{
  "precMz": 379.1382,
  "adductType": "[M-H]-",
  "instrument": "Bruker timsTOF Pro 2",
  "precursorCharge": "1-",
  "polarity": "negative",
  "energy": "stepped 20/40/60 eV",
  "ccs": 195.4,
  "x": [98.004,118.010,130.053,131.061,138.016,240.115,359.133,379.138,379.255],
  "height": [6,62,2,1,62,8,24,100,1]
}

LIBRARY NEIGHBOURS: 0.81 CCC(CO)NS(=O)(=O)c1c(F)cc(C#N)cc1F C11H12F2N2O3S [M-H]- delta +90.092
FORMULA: C21H18F2N4O
FRAGMENTS: 359.133 C21H16FN4O-, 240.115 C14H14N3O-, 138.016 C7H2F2N-, 118.010 C7HFN-, 98.004 C7N-
RDBE: 14
SMILES: N#Cc1cc(F)c(C(=O)N2CCC(Cc3nc4ccccc4[nH]3)CC2)c(F)c1
